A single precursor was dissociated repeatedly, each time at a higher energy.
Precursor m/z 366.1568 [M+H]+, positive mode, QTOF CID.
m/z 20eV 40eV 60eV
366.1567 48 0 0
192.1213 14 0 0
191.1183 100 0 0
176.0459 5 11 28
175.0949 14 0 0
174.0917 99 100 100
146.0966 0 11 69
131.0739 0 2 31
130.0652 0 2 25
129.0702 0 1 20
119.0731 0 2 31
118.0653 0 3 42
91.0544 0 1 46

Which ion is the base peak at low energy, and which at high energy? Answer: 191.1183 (C11H15N2O+) and 174.0917 (C11H12NO+), respectively.
Determine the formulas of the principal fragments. 191.1183 C11H15N2O+; 176.0459 C8H6N3O2+; 174.0917 C11H12NO+; 146.0966 C10H12N+; 131.0739 C9H9N+; 130.0652 C9H8N+; 129.0702 C10H9+; 119.0731 C8H9N+. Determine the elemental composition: C19H19N5O3. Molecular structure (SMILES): Cn1ncc2c(O)c(C(=O)NCc3cccc(N4CCCC4=O)c3)cnc21.
